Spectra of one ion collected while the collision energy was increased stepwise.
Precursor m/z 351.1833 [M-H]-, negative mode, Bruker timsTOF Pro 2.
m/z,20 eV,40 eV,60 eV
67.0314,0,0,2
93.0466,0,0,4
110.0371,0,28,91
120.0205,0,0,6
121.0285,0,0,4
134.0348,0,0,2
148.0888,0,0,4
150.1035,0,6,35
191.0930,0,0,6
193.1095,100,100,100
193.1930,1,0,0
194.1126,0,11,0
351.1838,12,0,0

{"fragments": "193.1095 C9H13N4O-; 150.1035 C8H12N3-; 110.0371 C4H4N3O-", "formula": "C20H24N4O2", "smiles": "Cc1ccc(C=CCC(=O)N2CCCCC2c2[nH]ncc2C(N)=O)cc1"}
